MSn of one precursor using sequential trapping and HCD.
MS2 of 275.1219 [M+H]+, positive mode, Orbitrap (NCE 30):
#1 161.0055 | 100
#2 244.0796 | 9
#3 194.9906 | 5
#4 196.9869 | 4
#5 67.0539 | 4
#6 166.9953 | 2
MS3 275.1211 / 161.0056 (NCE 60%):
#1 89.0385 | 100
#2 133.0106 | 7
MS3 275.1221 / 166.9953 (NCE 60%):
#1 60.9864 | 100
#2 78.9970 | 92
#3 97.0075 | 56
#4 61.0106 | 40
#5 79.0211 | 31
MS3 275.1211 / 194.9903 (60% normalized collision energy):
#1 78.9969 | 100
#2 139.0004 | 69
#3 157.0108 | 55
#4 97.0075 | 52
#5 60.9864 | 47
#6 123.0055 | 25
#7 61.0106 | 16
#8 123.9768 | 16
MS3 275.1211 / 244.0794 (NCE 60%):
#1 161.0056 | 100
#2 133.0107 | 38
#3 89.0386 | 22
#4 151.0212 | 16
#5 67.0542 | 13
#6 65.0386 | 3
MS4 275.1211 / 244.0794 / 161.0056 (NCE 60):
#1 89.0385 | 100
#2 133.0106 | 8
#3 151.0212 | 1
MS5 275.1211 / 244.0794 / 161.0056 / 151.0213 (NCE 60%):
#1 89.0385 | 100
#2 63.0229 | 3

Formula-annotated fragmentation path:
C15H19N2OS+, minus C6H14N2 gives C9H5OS+
C15H19N2OS+, minus CH5N gives C14H14NOS+, minus C5H9N gives C9H5OS+
FORMULA: C15H18N2OS
SMILES: CN(C(=O)c1cc2ccccc2s1)C(CN)C1CC1
